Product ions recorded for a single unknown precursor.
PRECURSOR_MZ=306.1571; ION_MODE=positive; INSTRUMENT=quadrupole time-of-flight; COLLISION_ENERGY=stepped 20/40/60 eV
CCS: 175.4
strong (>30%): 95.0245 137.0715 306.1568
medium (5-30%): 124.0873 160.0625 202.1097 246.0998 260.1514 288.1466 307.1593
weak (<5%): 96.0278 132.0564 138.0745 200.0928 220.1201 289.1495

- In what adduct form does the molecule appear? [M+H]+
- Which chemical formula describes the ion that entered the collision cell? C14H20N5O3+
- Identify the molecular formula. C14H19N5O3
- Functional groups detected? carboxylic acid; amide; pyrazole
- What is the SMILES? CC(C)n1ccc(C(=O)Nc2ccn(C(C)(C)C(=O)O)n2)n1
